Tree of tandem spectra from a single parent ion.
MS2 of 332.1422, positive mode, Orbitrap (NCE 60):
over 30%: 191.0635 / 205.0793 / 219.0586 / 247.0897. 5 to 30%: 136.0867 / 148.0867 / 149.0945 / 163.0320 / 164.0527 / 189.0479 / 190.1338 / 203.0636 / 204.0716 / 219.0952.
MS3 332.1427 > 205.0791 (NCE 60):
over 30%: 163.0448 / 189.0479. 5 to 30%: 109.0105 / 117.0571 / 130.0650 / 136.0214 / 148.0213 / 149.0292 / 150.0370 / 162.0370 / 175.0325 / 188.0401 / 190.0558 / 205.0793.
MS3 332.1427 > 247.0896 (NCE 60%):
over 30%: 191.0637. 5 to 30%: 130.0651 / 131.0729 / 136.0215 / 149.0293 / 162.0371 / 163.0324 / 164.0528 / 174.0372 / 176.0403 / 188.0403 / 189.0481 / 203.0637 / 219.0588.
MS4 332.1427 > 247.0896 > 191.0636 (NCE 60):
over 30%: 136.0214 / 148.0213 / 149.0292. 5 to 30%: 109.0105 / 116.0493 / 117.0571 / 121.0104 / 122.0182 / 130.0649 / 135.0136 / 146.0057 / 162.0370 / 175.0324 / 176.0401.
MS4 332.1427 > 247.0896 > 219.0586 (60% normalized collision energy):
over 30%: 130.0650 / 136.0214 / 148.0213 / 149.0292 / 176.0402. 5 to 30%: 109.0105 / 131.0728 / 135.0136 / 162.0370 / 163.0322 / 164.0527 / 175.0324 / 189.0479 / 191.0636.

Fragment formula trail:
C17H22N3O2S+ -(C6H9NO2)-> C11H13N2S+
C17H22N3O2S+ -(C4H7NO)-> C13H15N2OS+ -(C3H4O)-> C10H11N2S+
C17H22N3O2S+ -(C4H7NO)-> C13H15N2OS+ -(C2H4)-> C11H11N2OS+
1. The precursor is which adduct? [M+H]+
2. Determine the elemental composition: C17H21N3O2S
3. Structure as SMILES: CCc1cccc2sc(N3CCOC(C(=O)NC4CC4)C3)nc12
